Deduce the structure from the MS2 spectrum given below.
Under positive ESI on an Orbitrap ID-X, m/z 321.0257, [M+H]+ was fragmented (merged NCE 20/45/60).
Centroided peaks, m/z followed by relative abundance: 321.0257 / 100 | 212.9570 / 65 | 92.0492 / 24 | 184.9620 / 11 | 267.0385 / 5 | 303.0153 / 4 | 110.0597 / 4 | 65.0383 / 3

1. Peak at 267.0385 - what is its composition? C15H8FN2S+
2. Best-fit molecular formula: C15H10ClFN2OS
3. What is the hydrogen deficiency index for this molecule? 11
4. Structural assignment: O=C(NCc1cccnc1)c1sc2cc(F)ccc2c1Cl
